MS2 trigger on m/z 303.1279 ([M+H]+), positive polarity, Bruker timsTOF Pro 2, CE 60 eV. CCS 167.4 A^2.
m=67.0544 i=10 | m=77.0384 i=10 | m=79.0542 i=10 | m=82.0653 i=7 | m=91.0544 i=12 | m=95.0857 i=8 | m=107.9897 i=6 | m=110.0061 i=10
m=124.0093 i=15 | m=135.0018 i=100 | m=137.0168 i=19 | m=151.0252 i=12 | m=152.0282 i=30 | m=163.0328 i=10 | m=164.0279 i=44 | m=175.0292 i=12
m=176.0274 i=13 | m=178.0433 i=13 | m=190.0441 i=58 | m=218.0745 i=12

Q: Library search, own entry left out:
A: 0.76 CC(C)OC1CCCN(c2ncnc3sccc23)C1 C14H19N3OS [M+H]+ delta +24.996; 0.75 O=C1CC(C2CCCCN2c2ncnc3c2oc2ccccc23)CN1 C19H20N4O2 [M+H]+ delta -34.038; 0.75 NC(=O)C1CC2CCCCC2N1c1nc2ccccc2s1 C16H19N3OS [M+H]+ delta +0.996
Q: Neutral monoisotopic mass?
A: 302.1201
Q: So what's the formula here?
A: C15H18N4OS
Q: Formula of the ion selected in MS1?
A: C15H19N4OS+
Q: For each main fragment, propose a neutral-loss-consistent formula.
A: 190.0441 C9H8N3S+; 164.0279 C7H6N3S+; 152.0282 C6H6N3S+; 137.0168 C6H5N2S+; 135.0018 C6H3N2S+
Q: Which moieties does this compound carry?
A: lactam, piperidine, thiophene, pyrimidine
Q: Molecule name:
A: 4-(1-{thieno[2,3-d]pyrimidin-4-yl}piperidin-2-yl)pyrrolidin-2-one
Q: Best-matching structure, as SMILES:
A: c12ncnc(N3CCCCC3C3CNC(=O)C3)c1ccs2
